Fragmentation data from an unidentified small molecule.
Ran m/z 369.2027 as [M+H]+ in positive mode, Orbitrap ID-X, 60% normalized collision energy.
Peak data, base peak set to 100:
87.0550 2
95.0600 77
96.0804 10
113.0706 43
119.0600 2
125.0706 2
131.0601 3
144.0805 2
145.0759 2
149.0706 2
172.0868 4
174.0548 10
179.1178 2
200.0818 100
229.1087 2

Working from [M+H]+: M = 369.2027 - 1.0073 = 368.1954 Da.
How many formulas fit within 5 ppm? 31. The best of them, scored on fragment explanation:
C19H24N6O2 -1.8 ppm, 100%
C10H26FN10O2P -2.1 ppm, 97%
C11H26ClFN10O -2.5 ppm, 94%
Note: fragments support C19H24N6O2 best. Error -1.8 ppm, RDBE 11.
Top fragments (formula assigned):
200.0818 C11H10N3O+, loss of C8H15N3O
172.0868 C10H10N3+, loss of C9H15N3O2
113.0706 C5H9N2O+, loss of C14H16N4O
96.0804 C6H10N+, loss of C13H15N5O2
95.0600 C5H7N2+, loss of C14H18N4O2
Bond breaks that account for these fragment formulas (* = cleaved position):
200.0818 *C(=O)c1ccc(-n2nc(C)cc2C)nc1
172.0868 *c1ccc(-n2nc(C)cc2C)nc1
95.0600 *n1nc(C)cc1C
Taken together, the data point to Cc1cc(C)n(-c2ccc(C(=O)N3CCC(N4CCNC4=O)CC3)cn2)n1 (C19H24N6O2).
